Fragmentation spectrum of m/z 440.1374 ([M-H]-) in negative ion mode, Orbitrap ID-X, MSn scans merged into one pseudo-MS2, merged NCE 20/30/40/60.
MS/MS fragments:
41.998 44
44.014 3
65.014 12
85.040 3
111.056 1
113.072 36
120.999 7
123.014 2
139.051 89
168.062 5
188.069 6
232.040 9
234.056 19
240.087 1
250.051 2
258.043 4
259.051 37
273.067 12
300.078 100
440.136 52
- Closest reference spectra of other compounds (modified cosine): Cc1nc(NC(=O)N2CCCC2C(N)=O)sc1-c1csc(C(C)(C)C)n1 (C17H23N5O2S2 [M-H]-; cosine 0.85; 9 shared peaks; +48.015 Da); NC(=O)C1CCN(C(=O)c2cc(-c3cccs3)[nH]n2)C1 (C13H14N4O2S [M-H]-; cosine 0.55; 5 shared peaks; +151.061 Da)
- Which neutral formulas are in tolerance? C19H22F3N5O2S (+0.1 ppm), C17H33ClN3O2PS2 (+1.5 ppm), C16H30Cl2N5O3P (-3.8 ppm); 108 CHNOPSFCl formulas within 5 ppm
- Best-fit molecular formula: C19H22F3N5O2S
- Identify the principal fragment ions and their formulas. 188.069 C9H9F3N-; 168.062 C9H8F2N-; 139.051 C6H7N2O2-; 113.072 C5H9N2O-; 65.014 C3HN2-; 44.014 CH2NO-; 41.998 CNO-
- Telltale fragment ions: 41.998 = cyanate
- Assigned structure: Cc1nc(NC(=O)N2CCCC2C(N)=O)sc1-c1ccnc(C(C)(C)C(F)(F)F)c1
- Structure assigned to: alpelisib
